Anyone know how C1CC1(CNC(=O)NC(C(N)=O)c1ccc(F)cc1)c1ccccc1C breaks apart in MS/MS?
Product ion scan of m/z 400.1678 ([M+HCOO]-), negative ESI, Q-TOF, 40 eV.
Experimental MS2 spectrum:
strong (>30%): 311.156 122.041 95.030 150.035
medium (5-30%): 186.093 179.062 167.063 124.056
